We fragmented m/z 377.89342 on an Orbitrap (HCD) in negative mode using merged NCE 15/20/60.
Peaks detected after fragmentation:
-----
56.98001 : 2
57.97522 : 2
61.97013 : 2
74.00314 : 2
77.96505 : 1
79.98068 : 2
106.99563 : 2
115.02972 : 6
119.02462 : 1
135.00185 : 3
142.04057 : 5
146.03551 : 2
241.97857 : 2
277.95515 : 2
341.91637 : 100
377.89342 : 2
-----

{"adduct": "[M-H]-", "formula": "C8H8Cl3N3O4S2", "class": "Benzenoids > Benzene and substituted derivatives > Benzenesulfonamides", "smiles": "Nc1cc(C(Cl)=C(Cl)Cl)c(S(N)(=O)=O)cc1S(N)(=O)=O", "name": "Clorsulon"}
